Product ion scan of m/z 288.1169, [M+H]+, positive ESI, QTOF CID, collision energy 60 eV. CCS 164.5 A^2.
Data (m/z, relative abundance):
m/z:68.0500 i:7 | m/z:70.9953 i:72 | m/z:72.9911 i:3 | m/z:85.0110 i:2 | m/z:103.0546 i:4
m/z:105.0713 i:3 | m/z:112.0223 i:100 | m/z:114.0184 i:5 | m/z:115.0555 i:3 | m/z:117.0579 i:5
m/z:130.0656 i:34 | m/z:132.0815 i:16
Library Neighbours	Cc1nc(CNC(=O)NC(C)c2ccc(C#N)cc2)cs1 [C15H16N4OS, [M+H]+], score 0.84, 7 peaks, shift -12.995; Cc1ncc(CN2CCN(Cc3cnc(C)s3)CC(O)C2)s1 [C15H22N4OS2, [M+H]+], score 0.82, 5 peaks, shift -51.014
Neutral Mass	287.1092
Formula	C15H17N3OS
Smiles	Cc1ncc(CN2Cc3ccccc3CC2C(N)=O)s1
